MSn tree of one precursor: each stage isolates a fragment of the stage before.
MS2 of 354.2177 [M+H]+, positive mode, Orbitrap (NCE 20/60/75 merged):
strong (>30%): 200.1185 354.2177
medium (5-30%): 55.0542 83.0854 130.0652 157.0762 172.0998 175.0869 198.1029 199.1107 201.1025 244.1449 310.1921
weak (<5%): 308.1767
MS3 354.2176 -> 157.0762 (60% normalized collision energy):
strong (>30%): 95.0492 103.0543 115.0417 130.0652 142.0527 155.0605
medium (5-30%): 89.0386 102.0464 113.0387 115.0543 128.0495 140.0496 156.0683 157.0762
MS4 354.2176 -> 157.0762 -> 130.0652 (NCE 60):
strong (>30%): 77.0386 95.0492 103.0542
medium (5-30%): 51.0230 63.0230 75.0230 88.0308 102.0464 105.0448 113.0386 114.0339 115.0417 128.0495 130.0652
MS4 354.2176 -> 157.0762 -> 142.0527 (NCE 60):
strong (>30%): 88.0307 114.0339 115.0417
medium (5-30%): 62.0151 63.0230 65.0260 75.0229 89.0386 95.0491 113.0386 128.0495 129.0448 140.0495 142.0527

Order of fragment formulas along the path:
C21H28N3O2+ -(C11H19NO2)-> C10H9N2+ -(CHN)-> C9H8N+
C21H28N3O2+ -(C11H19NO2)-> C10H9N2+ -(CH3)-> C9H6N2+
{"formula": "C21H27N3O2", "class": "Aminoquinolines and derivatives", "smiles": "Cc1cc(N2CCOCC2)nc2ccc(NC(=O)C3CCCCC3)cc12"}
